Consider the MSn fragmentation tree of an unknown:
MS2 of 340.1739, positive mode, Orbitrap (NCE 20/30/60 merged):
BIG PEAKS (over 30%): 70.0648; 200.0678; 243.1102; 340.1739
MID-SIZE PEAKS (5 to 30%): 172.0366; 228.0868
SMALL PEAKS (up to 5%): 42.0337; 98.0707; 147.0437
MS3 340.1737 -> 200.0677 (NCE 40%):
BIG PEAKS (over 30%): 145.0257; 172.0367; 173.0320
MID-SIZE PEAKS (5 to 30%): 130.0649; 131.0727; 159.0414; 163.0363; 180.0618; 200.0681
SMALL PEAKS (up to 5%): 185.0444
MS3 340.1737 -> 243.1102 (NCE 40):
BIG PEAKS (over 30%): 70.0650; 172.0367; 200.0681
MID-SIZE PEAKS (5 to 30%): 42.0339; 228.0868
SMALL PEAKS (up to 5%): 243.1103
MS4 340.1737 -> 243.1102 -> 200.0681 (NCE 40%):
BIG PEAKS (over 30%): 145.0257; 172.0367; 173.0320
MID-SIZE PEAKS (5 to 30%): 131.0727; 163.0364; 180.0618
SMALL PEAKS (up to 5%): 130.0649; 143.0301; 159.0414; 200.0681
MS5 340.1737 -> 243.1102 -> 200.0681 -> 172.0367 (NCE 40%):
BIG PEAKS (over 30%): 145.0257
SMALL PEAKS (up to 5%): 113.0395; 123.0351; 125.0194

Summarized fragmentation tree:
C16H21F3N5+ -(C6H12N4)-> C10H9F3N+
C16H21F3N5+ -(C4H7N3)-> C12H14F3N2+ -(C2H5N)-> C10H9F3N+ -(C2H4)-> C8H5F3N+
Adduct:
[M+H]+
Which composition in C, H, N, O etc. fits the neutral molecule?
C16H20F3N5
Which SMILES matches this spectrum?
Cc1nnc(CN2CCN(c3cccc(C(F)(F)F)c3)CC2)n1C
